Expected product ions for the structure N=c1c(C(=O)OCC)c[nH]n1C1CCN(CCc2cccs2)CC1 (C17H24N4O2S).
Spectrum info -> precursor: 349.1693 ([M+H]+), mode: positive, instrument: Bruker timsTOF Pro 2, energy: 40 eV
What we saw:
**strong (over 30%)** 111.0271,194.1008
**medium (5 to 30%)** 84.0819
**weak (up to 5%)** 77.0398,96.0819
Collision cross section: 182.1
